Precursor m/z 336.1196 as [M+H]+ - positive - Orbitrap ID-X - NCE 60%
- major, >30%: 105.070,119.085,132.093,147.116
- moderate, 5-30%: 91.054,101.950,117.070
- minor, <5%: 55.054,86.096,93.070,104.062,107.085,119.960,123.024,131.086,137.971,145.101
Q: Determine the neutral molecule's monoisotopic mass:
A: 335.1126
Q: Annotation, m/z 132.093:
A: C10H12+
Q: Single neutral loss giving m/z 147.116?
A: C5H7N3OS2
Q: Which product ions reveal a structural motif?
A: 91.054 = benzyl/tropylium
Q: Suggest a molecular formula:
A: C16H21N3OS2
Q: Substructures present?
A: amide, thioether, benzene ring
Q: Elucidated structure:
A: CCC(=O)Nc1nnc(SCc2ccc(C(C)(C)C)cc2)s1
